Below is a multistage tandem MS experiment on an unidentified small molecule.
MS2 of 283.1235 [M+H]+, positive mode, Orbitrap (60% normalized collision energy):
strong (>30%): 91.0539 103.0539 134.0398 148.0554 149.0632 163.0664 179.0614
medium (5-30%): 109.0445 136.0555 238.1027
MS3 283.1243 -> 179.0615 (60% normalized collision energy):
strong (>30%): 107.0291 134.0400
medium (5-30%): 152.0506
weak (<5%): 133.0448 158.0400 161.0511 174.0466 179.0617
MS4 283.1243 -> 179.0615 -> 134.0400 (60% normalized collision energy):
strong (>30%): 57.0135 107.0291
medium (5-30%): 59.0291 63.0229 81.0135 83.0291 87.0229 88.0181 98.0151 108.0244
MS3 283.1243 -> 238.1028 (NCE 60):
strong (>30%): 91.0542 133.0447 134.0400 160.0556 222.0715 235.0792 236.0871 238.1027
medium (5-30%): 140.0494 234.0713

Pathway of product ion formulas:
C17H16FN2O+ -(C8H8)-> C9H8FN2O+ -(CH3NO)-> C8H5FN+
C17H16FN2O+ -(CH3NO)-> C16H13FN+
Formula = C17H15FN2O
Smiles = CC1=NC(Cc2ccccc2)C(=O)Nc2ccc(F)cc21
